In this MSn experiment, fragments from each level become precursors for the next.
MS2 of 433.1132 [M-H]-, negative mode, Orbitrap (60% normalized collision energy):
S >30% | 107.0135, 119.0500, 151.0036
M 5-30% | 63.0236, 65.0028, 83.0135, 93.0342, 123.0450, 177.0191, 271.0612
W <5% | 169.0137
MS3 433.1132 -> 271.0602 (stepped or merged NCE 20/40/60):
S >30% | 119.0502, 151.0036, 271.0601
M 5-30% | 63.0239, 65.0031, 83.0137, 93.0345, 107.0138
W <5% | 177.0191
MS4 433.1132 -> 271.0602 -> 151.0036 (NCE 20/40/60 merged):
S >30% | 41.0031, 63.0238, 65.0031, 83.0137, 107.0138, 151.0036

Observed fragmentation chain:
C21H21O10- -(C6H10O5)-> C15H11O5- -(C8H8O)-> C7H3O4-
Q: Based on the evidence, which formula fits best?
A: C21H22O10
Q: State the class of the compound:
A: Flavonoid glycosides
Q: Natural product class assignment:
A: Shikimates and Phenylpropanoids > Flavonoids > Flavanones
Q: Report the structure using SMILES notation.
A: O=C1CC(c2ccc(O)cc2)Oc2cc(OC3OC(CO)C(O)C(O)C3O)cc(O)c21
Q: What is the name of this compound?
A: Prunin
Q: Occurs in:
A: Prunus avium, Prunus davidiana, among others
